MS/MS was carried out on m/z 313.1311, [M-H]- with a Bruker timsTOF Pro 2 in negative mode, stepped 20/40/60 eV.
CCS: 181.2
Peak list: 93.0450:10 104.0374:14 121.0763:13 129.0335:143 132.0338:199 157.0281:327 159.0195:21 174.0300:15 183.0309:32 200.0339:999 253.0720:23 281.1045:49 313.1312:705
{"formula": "C16H18N4O3", "smiles": "COC1(c2noc(-c3cccc4[nH]c(=O)[nH]c34)n2)CCCCC1"}
